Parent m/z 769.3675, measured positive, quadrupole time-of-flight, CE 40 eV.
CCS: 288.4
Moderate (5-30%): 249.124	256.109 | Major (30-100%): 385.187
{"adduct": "[2M+H]+", "neutral_mass": "384.1798", "formula": "C20H24N4O4", "smiles": "c1(NC(=O)c2cc(CCC)n[nH]2)ccc(C(=O)N2CCC(C(=O)O)CC2)cc1"}
